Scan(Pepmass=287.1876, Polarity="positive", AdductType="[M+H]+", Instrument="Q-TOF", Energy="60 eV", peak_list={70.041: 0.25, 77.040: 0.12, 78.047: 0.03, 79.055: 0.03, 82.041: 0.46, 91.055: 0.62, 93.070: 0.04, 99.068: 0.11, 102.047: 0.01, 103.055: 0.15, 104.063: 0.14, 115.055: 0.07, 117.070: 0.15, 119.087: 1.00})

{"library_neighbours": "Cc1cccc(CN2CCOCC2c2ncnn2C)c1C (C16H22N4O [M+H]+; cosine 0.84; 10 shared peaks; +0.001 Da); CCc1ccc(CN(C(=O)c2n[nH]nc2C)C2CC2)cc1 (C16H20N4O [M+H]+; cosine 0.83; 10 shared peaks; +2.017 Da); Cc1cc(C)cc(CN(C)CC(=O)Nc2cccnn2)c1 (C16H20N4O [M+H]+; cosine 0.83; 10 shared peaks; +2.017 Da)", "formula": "C16H22N4O", "fragments": "119.087 C9H11+, 117.070 C9H9+, 104.063 C8H8+, 103.055 C8H7+, 91.055 C7H7+, 82.041 C3H4N3+, 77.040 C6H5+, 70.041 C2H4N3+", "groups": "amide; benzene ring", "smiles": "Cc1ccc(C)c(CC(=O)NCc2nncn2C(C)C)c1", "name": "2-(2,5-dimethylphenyl)-N-{[4-(propan-2-yl)-4H-1,2,4-triazol-3-yl]methyl}acetamide"}
